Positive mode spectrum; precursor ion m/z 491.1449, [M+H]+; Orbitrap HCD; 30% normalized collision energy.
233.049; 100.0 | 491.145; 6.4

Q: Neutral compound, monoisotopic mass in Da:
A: 490.1387
Q: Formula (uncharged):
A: C25H20F2N6OS
Q: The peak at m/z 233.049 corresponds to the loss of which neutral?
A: C15H12F2N2
Q: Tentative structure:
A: Cn1c(SCC(=O)N2N=C(c3ccc(F)cc3)CC2c2ccc(F)cc2)nnc1-c1ccncc1
